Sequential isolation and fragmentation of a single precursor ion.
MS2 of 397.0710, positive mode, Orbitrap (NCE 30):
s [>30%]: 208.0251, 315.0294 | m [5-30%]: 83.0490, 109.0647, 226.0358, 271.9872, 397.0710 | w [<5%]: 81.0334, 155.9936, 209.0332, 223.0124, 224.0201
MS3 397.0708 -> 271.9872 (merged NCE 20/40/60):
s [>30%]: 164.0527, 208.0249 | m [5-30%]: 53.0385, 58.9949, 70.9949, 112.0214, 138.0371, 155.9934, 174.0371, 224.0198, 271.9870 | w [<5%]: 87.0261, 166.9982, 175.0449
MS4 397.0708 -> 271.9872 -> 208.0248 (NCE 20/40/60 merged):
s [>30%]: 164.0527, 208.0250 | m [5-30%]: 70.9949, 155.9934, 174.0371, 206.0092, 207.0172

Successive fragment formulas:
C17H21N2O3S3+ -(C7H11NO)-> C10H10NO2S3+ -(O2S)-> C10H10NS2+
ADDUCT: [M+H]+
FORMULA: C17H20N2O3S3
SMILES: Cc1nc(-c2cc(S(=O)(=O)NC(C)Cc3ccco3)c(C)s2)sc1C
